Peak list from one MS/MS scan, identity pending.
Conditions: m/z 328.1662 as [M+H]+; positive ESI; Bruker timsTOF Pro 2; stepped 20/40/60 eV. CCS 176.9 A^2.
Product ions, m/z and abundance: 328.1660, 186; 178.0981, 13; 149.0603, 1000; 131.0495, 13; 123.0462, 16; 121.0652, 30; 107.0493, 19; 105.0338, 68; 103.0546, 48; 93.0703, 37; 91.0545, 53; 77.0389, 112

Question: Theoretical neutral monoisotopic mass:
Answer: 327.1583
Question: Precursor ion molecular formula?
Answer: C18H22N3O3+
Question: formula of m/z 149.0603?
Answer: C9H9O2+
Question: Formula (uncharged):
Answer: C18H21N3O3
Question: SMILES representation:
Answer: CCOc1ncnc2c1CN(Cc1cccc3c1OCCO3)CC2
